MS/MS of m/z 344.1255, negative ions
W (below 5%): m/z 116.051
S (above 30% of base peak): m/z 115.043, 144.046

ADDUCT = [M-H]-
CANDIDATE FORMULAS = C17H19N3O5 (+0.9 ppm), C16H24ClNO5 (-4.4 ppm), C12H19F4N3O4 (+4.7 ppm), C11H17F2N9S (+9.3 ppm); 65 CHNOPSFCl formulas within 10 ppm
FORMULA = C17H19N3O5
FRAGMENTS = 144.046 C9H6NO-; 115.043 C8H5N-
NAME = 2-[N-(2-acetamidoethyl)-1-[4-(1,3-oxazol-5-yl)phenyl]formamido]propanoic acid
SMILES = CC(=O)NCCN(C(=O)c1ccc(-c2cnco2)cc1)C(C)C(=O)O
INSTRUMENT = Bruker timsTOF Pro 2
COLLISION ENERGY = 60 eV
CCS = 186.1
